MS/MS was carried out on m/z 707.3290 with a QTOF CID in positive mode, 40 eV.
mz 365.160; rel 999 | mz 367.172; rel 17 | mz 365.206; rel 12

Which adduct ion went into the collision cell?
[2M+Na]+
Which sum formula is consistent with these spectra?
C18H22N4O3
